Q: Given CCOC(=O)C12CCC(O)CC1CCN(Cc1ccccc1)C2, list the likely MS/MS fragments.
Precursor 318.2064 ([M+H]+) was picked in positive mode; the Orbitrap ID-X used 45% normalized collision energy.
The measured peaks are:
#m/z	Relative	Annotation
91.054	100	C7H7+
120.081	2	C8H10N+
134.097	3	C9H12N+
136.112	2	C9H14N+
153.091	3	C9H13O2+
226.159	25	C16H20N+
244.170	50	C16H22NO+
272.165	5	C17H22NO2+
318.207	8	C19H28NO3+
